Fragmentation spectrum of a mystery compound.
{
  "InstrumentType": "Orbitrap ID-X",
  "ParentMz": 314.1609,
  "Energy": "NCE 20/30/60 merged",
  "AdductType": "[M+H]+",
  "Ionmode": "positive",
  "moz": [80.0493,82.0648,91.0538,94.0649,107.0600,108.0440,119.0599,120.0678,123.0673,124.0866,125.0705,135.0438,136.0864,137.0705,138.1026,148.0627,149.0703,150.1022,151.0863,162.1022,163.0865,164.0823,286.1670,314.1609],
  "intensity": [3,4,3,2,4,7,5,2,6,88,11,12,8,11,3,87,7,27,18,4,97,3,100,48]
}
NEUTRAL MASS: 313.1539
FORMULA: C16H19N5O2
GROUPS: lactam, methoxy, aniline nitrogen, pyridine, piperazine, pyrimidine
SMILES: COc1cc(N2CCN(c3nc(C)cc(C)n3)CC2=O)ccn1
